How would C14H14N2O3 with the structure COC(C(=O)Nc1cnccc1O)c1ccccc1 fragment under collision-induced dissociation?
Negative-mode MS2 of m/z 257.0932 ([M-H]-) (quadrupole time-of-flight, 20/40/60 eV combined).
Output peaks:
109.0407 (100) = C5H5N2O- | 242.0704 (26) = C13H10N2O3- | 108.0331 (19) = C5H4N2O- | 257.0938 (17) = C14H13N2O3- | 135.0201 (6) = C6H3N2O2- | 148.0408 (3) = C8H6NO2-
